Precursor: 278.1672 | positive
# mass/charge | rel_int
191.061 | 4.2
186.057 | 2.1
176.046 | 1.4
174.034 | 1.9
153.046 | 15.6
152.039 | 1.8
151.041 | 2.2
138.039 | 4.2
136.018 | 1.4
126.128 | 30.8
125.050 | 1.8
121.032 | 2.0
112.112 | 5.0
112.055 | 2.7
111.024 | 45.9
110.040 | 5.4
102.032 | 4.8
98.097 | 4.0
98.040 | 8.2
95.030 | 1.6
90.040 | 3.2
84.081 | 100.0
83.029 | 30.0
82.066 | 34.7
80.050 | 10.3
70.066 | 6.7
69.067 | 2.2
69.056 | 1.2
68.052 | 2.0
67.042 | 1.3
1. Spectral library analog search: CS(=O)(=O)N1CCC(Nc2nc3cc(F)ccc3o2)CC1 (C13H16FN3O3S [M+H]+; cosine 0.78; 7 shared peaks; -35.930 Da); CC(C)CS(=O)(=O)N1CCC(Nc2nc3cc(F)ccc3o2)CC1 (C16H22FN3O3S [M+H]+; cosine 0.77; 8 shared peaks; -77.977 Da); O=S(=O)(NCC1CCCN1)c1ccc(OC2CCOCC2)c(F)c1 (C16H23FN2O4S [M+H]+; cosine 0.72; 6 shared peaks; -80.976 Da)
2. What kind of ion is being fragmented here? [M+H]+
3. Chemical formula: C15H20FN3O
4. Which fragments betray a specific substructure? 84.081 = tetrahydropyridinium (piperidine type)
5. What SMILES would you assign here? CC(C)N1CCC(Nc2nc3cc(F)ccc3o2)CC1
6. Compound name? 5-fluoro-N-[1-(propan-2-yl)piperidin-4-yl]-1,3-benzoxazol-2-amine
7. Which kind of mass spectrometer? Bruker timsTOF Pro 2
8. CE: 60 eV
